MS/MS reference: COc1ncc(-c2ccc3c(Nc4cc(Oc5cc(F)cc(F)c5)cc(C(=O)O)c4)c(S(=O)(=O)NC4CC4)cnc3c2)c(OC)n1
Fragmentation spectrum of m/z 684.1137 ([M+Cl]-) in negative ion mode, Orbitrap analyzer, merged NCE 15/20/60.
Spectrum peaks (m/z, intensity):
129.015|21,279.088|6,304.095|3,369.084|6,370.105|9,383.081|9,437.084|15,439.100|12,467.094|19,468.103|17,469.110|11,483.126|46,527.117|5,604.145|4,648.134|100
